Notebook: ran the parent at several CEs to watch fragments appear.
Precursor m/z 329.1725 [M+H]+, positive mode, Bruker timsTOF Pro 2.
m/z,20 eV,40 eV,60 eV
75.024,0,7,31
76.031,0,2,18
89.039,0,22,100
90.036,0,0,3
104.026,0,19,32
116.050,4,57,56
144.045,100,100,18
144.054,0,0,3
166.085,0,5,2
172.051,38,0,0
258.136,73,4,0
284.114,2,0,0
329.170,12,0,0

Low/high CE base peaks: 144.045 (C9H6NO+) / 89.039 (C7H5+).
Q: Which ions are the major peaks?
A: 258.136 C13H16N5O+; 172.051 C9H6N3O+; 144.045 C9H6NO+; 116.050 C8H6N+; 89.039 C7H5+; 76.031 C6H4+; 75.024 C6H3+
Q: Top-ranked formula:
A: C16H20N6O2
Q: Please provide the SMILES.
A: CCNC(=O)N1CCN(C(=O)c2ccc(-n3ccnn3)cc2)CC1
